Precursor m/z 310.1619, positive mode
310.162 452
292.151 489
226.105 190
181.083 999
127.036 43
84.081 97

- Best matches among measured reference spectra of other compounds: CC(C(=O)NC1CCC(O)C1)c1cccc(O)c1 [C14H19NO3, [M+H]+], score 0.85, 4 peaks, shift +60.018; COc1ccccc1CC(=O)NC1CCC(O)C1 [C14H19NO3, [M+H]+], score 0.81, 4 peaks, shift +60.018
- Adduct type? [M+H]+
- MolecularFormula: C17H21F2NO2
- Loss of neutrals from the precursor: H2O (water) to 292.151
- Give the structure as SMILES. c1(F)cc(F)cc(C2(C(=O)NC3CCCC3O)CCCC2)c1
- MS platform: Bruker timsTOF Pro 2
- Which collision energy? 20 eV
- CCS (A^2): 170.8
